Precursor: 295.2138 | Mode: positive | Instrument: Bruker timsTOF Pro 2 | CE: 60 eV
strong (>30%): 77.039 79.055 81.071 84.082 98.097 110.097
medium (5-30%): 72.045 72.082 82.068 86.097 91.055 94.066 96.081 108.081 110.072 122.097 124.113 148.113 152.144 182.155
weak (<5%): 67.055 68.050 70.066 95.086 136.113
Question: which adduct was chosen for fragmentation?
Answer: [M+H]+
Question: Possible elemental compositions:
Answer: C13H31N2O3P (-2.4 ppm), C15H26N4O2 (+3.2 ppm), C10H27ClN8 (+6.1 ppm), C14H30O6 (+7.8 ppm), C12H30N4O2S (-8.2 ppm); 10 CHNOPSFCl formulas within 10 ppm
Question: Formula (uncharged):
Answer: C15H26N4O2
Question: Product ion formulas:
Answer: 98.097 C6H12N+, 84.082 C5H10N+, 81.071 C6H9+, 79.055 C6H7+, 77.039 C6H5+
Question: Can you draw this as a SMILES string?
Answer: CN(C)c1noc(CN2CC(C)(C)OC3(CCCC3)C2)n1
Question: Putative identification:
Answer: 5-({7,7-dimethyl-6-oxa-9-azaspiro[4.5]decan-9-yl}methyl)-N,N-dimethyl-1,2,4-oxadiazol-3-amine
